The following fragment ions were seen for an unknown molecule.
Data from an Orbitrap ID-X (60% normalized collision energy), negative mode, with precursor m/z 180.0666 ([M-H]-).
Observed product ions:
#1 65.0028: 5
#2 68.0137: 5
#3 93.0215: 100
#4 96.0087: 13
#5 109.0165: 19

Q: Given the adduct [M-H]-, what is the neutral mass? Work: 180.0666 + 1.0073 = 181.0739 Da.
We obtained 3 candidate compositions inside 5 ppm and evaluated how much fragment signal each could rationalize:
C9H11NO3 -0.1 ppm, 100%
C7H13F2NS +1.1 ppm, 0%
C4H12ClN5O +4.6 ppm, 14%
Consensus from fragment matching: C9H11NO3 (-0.1 ppm error, RDBE 5).
Identify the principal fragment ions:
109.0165 C5H3NO2-, loss of C4H7O
93.0215 C5H3NO-, loss of C4H7O2
Everything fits 5-Isopropoxynicotinic acid, C9H11NO3, SMILES CC(C)Oc1cncc(C(=O)O)c1.
